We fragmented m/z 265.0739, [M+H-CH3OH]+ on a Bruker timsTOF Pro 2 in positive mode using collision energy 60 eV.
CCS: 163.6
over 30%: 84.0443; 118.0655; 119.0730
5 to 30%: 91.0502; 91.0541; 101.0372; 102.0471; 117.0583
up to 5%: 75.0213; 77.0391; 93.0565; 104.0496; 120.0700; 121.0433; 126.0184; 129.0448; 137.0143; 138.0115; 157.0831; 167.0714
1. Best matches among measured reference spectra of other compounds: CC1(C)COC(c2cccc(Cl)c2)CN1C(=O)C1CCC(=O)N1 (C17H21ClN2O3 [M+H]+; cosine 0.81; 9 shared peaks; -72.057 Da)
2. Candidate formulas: C14H17ClN2O3 (+0.2 ppm), C12H19ClF2N2S (+1.0 ppm), C10H10F2N8O (-5.8 ppm), C12H13F5N2O (-6.6 ppm), C10H13ClN8O (+9.3 ppm); 40 CHNOPSFCl formulas within 10 ppm
3. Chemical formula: C14H17ClN2O3
4. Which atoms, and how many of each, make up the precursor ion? C13H14ClN2O2+
5. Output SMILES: COC(CNC(=O)C1CCC(=O)N1)c1cccc(Cl)c1
